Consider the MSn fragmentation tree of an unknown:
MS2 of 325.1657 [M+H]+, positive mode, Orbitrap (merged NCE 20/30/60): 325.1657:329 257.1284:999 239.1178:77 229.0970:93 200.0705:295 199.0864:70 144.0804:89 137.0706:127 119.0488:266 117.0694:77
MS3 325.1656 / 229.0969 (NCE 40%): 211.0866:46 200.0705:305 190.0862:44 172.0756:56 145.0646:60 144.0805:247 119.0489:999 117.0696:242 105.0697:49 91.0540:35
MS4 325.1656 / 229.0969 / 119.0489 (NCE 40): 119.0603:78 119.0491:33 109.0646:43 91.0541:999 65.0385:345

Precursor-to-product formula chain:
C18H21N4O2+, minus C5H8N2 gives C13H13N2O2+
Formula:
C18H20N4O2
Molecular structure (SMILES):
c1(-c2cc(CC(=O)NCCCn3ccnc3)no2)ccc(C)cc1
